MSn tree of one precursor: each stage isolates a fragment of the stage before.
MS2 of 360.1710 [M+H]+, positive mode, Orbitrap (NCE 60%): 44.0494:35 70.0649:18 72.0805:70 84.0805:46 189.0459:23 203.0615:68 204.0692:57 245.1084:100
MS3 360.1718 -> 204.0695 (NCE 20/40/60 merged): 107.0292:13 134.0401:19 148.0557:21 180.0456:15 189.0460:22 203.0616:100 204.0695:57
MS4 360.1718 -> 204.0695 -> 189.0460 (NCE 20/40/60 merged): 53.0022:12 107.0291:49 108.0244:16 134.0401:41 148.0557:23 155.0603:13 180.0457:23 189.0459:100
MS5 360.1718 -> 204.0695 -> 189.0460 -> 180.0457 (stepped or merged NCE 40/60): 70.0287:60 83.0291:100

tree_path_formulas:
C19H23FN3O3+ -(C8H14NO2)-> C11H9FN2O+ -(CH3)-> C10H6FN2O+
Formula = C19H22FN3O3
Class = Quinoline carboxylic acids
Smiles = CCN1CCN(c2cc3c(cc2F)c(=O)c(C(=O)O)cn3C2CC2)CC1
Name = Enrofloxacin
